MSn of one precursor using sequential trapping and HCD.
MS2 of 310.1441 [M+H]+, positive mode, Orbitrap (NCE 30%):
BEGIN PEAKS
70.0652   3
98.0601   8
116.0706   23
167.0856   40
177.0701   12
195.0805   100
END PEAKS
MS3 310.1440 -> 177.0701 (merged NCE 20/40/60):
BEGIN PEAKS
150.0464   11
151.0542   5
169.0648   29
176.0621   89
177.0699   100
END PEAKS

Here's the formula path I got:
C19H20NO3+ -(C5H11NO3)-> C14H9+
From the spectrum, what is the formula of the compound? C19H19NO3. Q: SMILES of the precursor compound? C1C(C(=O)O)CCN1C(=O)C1CC1c1ccc2ccccc2c1.
